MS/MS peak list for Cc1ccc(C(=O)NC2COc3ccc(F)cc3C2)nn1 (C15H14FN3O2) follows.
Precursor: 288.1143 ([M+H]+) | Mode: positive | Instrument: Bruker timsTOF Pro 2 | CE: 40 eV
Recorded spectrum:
103.055=999 | 123.061=919 | 151.056=325 | 95.062=210 | 121.040=188 | 138.067=161 | 77.040=158 | 125.040=157.
CCS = 173.3
